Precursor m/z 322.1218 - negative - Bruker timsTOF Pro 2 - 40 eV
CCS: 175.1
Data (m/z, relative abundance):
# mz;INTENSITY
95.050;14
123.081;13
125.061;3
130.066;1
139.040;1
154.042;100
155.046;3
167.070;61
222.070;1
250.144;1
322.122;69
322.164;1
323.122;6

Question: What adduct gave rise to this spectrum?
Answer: [M-H]-
Question: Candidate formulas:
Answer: C12H19F2N3O5 (-0.6 ppm), C17H22ClNO3 (+0.8 ppm), C13H15F2N7O (-4.8 ppm), C23H17NO (-6.0 ppm), C12H18N7O2P (+9.6 ppm); 43 CHNOPSFCl formulas within 10 ppm
Question: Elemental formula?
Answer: C17H22ClNO3
Question: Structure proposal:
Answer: Cc1ccc(N(C)C(=O)CC2CCC(C(=O)O)CC2)cc1Cl
